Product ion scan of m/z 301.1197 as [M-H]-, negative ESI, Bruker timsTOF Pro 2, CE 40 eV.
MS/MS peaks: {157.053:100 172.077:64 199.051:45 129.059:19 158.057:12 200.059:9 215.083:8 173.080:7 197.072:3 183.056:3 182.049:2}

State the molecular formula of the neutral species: C16H18N2O4. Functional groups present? ester, amide, methoxy, benzene ring. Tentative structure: COC(=O)CCNC(=O)c1c[nH]cc1-c1cccc(OC)c1.
